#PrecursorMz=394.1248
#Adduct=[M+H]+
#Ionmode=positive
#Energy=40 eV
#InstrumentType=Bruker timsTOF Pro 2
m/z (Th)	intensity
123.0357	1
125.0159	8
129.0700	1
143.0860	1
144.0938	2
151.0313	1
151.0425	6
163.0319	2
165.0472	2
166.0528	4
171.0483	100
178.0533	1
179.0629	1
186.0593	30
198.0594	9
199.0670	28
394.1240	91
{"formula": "C18H18ClF2N5O", "name": "N-{[4-(3-chlorophenyl)oxan-4-yl]methyl}-3-(difluoromethyl)-[1,2,4]triazolo[4,3-b]pyridazin-6-amine", "smiles": "FC(F)c1nnc2ccc(NCC3(c4cccc(Cl)c4)CCOCC3)nn12"}
